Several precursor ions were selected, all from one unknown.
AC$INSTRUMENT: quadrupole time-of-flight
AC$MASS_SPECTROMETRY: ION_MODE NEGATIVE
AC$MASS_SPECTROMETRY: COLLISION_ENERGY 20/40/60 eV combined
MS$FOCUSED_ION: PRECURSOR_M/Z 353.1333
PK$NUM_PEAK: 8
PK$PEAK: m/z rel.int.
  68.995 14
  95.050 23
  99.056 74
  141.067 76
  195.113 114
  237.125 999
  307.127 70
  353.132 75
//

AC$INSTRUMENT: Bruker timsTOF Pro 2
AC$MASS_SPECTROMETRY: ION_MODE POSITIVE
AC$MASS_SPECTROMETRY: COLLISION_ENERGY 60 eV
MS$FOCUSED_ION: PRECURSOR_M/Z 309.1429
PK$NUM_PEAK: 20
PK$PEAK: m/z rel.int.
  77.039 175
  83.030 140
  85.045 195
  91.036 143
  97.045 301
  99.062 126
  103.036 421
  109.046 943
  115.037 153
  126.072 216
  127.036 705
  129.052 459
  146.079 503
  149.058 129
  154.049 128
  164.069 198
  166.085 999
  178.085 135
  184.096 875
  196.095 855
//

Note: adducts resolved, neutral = 308.1351 from 353.1333 as [M+HCOO]-; 308.1356 from 309.1429 as [M+H]+.
Proposed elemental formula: C13H19F3N2O3
Which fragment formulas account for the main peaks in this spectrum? from the [M+HCOO]- precursor, 307.127 C13H18F3N2O3-; 237.125 C12H17N2O3-; 195.113 C10H15N2O2-; 141.067 C6H9N2O2-; 99.056 C4H7N2O-
Structure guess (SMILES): CC(=O)N1CC(C(=O)N2CCCC(O)(C(F)(F)F)CC2)C1
